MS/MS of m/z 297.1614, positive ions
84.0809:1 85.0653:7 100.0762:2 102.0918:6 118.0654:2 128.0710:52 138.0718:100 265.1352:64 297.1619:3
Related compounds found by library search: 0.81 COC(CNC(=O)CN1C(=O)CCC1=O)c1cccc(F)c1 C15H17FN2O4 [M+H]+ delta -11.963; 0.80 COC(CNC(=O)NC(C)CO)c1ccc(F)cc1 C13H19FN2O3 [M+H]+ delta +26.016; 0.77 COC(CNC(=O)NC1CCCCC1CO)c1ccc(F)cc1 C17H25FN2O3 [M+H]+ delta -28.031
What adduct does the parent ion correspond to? [M+H]+
Empirical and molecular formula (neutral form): C15H21FN2O3
Interpreted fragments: 265.1352 C14H18FN2O2+, 138.0718 C8H9FN+, 128.0710 C6H10NO2+, 102.0918 C5H12NO+, 85.0653 C5H9O+
Predicted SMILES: COC(CNC(=O)N1CCCC1CO)c1ccc(F)cc1
So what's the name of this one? N-[2-(4-fluorophenyl)-2-methoxyethyl]-2-(hydroxymethyl)pyrrolidine-1-carboxamide
Instrument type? Bruker timsTOF Pro 2
Which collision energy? 20 eV
CCS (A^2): 168.4
